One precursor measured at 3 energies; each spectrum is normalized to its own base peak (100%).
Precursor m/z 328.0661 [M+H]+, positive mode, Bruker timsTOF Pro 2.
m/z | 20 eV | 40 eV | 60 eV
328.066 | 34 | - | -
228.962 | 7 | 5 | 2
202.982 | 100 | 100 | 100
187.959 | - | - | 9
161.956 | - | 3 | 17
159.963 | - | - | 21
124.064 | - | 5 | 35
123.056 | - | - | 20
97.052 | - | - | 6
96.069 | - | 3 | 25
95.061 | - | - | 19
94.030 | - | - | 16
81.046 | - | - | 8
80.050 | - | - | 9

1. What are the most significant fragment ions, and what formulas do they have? 202.982 C6H8BrN2O+, 159.963 C4H5BrN2+, 124.064 C6H8N2O+, 123.056 C6H7N2O+, 96.069 C5H8N2+, 95.061 C5H7N2+, 94.030 C5H4NO+
2. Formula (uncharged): C13H18BrN3O2
3. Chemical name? 1-(5-bromo-1-methyl-2-oxo-1,2-dihydropyridin-4-yl)-3-(1-cyclobutylethyl)urea
4. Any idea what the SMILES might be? CC(NC(=O)Nc1cc(=O)n(C)cc1Br)C1CCC1
